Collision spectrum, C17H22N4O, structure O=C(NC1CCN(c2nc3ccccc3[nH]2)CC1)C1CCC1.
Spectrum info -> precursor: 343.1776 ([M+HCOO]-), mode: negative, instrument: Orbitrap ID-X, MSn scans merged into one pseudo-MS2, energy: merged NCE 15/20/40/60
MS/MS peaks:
41.998(6) CNO-
70.030(10) C3H4NO-
98.061(12) C5H8NO-
131.049(4) C7H5N3-
132.057(16) C7H6N3-
144.057(9) C8H6N3-
158.072(2) C9H8N3-
198.103(7) C12H12N3-
215.130(7) C12H15N4-
269.141(24) C15H17N4O-
297.172(100) C17H21N4O-
